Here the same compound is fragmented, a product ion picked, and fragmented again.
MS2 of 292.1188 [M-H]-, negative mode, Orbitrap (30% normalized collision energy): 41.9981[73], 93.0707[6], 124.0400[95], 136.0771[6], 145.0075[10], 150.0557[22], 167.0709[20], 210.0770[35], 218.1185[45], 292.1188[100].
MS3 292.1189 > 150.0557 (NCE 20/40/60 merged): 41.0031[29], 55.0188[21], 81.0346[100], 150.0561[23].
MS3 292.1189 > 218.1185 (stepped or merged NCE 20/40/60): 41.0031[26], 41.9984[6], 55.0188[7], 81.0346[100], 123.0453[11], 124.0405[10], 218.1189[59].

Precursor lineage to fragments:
C15H18NO5- -(C7H10O3)-> C8H8NO2-
C15H18NO5- -(C2H2O3)-> C13H16NO2-
{"formula": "C15H19NO5", "smiles": "C1(NC(=O)c2cc(C)co2)CCOC2(C1)CC(C(=O)O)C2"}
